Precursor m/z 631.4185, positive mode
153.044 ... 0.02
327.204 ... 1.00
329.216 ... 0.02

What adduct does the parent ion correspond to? [2M+Na]+
What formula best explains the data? C18H28N2O2
MS2 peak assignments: 327.204 C18H28N2NaO2+
Structure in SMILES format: COc1cccc(CN(C)CC(=O)NC2CCCCC2C)c1
Instrument: Bruker timsTOF Pro 2
Energy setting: 20/40/60 eV combined
CCS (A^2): 253.2
